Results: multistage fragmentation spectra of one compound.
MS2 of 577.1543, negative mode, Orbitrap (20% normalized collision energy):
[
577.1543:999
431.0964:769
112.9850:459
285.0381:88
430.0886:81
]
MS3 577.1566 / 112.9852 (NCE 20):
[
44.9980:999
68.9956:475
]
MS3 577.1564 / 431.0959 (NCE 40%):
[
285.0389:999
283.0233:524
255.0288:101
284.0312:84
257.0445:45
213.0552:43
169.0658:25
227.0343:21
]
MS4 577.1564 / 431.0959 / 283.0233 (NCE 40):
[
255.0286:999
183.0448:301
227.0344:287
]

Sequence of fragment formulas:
C27H29O14-, minus C6H10O4 gives C21H19O10-, minus C6H12O4 gives C15H7O6-
- Which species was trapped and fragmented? [M-H]-
- Write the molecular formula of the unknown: C27H30O14
- Which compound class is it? Flavonoids / Flavonoid glycosides
- What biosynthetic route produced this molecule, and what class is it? Shikimates and Phenylpropanoids; Flavonoids
- Propose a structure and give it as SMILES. CC1OC(Oc2cc(O)c3c(=O)c(OC4OC(C)C(O)C(O)C4O)c(-c4ccc(O)cc4)oc3c2)C(O)C(O)C1O
- Putative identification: Kaempferitrin
- Taxa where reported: Arabidopsis thaliana, Chenopodiastrum murale, Justicia spicigera, Humulus lupulus and others
